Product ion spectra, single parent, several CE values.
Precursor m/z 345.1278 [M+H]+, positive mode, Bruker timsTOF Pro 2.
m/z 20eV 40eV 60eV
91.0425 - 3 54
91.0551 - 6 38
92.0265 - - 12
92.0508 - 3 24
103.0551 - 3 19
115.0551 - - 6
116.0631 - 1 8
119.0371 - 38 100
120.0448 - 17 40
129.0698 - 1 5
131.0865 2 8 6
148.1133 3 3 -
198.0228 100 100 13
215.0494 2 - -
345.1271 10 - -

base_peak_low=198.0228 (C8H8NO3S+); base_peak_high=119.0371 (C7H5NO+)
Fragment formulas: 198.0228 C8H8NO3S+, 120.0448 C7H6NO+, 119.0371 C7H5NO+, 103.0551 C8H7+, 92.0508 C6H6N+, 91.0551 C7H7+, 91.0425 C6H5N+
Formula: C18H20N2O3S
Give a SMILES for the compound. CS(=O)(=O)Nc1ccc(C(=O)NCC2(c3ccccc3)CC2)cc1
